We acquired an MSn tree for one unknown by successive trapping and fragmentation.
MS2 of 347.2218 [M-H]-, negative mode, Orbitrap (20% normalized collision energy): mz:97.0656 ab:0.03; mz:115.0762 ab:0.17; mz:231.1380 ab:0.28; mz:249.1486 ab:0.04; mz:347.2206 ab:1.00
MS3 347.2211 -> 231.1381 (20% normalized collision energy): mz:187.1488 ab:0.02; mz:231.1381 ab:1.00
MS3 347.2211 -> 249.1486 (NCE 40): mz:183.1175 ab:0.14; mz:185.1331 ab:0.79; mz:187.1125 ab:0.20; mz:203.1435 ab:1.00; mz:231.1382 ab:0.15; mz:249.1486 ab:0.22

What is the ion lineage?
C21H31O4- -(C6H12O2)-> C15H19O2-
C21H31O4- -(C6H10O)-> C15H21O3-
Anyone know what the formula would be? C21H32O4
Class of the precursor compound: Lipids and lipid-like molecules > Prenol lipids > Sesquiterpenoids
Please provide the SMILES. C=C(C(=O)O)C1CC(OC(=O)CC(C)CC)C2(C)CCCC(=C)C2C1
